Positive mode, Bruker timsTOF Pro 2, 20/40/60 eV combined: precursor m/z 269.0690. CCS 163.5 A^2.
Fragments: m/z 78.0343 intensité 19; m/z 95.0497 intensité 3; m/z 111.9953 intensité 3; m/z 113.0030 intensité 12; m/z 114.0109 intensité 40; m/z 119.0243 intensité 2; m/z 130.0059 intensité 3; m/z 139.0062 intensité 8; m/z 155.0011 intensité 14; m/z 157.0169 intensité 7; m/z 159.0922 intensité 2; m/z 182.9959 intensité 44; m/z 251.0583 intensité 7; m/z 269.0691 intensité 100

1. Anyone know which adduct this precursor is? [M+H]+
2. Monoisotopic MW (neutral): 268.0615
3. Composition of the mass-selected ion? C12H14ClN2O3+
4. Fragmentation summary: 251.0583 C12H12ClN2O2+, 157.0169 C6H6ClN2O+, 155.0011 C6H4ClN2O+, 139.0062 C6H4ClN2+, 114.0109 C5H5ClN+, 95.0497 C6H7O+, 78.0343 C5H4N+
5. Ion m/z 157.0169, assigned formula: C6H6ClN2O+
6. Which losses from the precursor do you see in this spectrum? H2O (water) to 251.0583
7. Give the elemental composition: C12H13ClN2O3
8. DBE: 7
9. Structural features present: carboxylic acid, amide, pyridine, aryl chloride
10. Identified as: 2-(3-chloropyridine-4-amido)cyclopentane-1-carboxylic acid
11. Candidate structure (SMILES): O=C(NC1CCCC1C(=O)O)c1ccncc1Cl
